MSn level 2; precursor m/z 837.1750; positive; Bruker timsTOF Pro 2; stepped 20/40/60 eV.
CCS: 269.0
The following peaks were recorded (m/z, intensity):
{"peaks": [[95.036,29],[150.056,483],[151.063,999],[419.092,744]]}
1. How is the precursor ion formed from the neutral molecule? [2M+H]+
2. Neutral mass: 418.0835
3. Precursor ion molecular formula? C38H37N4O14S2+
4. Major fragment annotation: 150.056 C8H8NO2+
5. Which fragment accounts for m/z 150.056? C8H8NO2+
6. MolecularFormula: C19H18N2O7S
7. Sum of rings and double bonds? 12
8. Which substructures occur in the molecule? carboxylic acid; lactam; aniline nitrogen; sulfonamide; benzene ring
9. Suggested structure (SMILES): OC(=O)C1CC(=O)N(c2ccc(S(=O)(=O)Nc3ccc4c(c3)OCCO4)cc2)C1
